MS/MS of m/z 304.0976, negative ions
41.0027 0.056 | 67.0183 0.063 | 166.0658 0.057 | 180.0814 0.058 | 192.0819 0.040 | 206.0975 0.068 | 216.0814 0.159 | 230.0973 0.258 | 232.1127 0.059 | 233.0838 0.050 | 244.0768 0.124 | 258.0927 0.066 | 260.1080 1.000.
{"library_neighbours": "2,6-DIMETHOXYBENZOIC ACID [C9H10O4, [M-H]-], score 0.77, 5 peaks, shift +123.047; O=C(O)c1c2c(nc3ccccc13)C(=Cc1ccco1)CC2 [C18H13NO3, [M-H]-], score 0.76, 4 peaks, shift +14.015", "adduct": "[M-H]-", "formula": "C19H15NO3", "precursor_ion": "C19H14NO3-", "smiles": "O=C(O)c1c2c(nc3ccccc13)C(=Cc1ccco1)CCC2", "instrument": "Orbitrap ID-X", "collision_energy": "NCE 60"}
